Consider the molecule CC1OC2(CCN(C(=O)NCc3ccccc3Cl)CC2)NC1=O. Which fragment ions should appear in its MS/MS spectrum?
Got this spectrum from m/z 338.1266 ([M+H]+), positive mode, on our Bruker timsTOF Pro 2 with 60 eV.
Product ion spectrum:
# mass,int,Annotation
125.071,5,C6H9N2O+
125.016,100,C7H6Cl+
100.076,9,C5H10NO+
99.000,8,
97.040,8,C4H5N2O+
90.046,5,C7H6+
89.039,17,C7H5+
82.066,61,C5H8N+
80.050,5,C5H6N+
70.065,40,C4H8N+
67.042,8,C4H5N+
Collision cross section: 181.9
